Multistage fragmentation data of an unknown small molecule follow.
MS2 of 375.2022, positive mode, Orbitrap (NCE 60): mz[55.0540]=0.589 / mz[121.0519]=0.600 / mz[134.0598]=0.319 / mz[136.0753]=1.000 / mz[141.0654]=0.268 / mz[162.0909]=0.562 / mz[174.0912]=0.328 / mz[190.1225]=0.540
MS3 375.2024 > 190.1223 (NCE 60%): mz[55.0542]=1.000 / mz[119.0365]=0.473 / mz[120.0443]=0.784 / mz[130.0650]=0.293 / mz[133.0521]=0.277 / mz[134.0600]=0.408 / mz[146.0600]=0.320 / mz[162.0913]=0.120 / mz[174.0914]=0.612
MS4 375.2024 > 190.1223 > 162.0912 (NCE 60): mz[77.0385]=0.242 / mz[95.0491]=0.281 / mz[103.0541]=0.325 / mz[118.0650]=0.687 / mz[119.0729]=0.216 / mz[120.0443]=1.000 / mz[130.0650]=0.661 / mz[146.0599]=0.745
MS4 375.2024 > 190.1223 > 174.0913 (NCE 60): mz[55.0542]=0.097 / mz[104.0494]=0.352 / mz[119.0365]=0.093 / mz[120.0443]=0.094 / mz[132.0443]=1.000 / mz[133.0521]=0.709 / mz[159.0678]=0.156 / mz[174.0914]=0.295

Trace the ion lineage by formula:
C19H27N4O4+ -(C7H11N3O3)-> C12H16NO+ -(C2H4)-> C10H12NO+
C19H27N4O4+ -(C7H11N3O3)-> C12H16NO+ -(CH4)-> C11H12NO+
Selected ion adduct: [M+H]+. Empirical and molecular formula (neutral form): C19H26N4O4. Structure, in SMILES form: COc1ccccc1N1CCC(NC(=O)CN2C(=O)NC(C)(C)C2=O)CC1.
